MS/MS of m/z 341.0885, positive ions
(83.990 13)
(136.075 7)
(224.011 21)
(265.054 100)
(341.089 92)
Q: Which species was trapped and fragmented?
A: [M+H]+
Q: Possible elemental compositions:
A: C17H16N4S2 (-1.2 ppm), C16H12N4O5 (+1.3 ppm), C9H18F2O11 (-1.5 ppm), C12H21Cl2F3O3 (-2.2 ppm), C8H16F4N4O4S (-4.7 ppm); 47 CHNOPSFCl formulas within 5 ppm
Q: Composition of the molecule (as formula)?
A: C17H16N4S2
Q: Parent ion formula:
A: C17H17N4S2+
Q: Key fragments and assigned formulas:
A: 265.054 C14H9N4S+
Q: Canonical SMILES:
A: CCCSCc1nnc2sc(-c3ccc4ccccc4c3)nn12
Q: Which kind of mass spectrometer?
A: Orbitrap ID-X
Q: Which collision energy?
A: NCE 20%
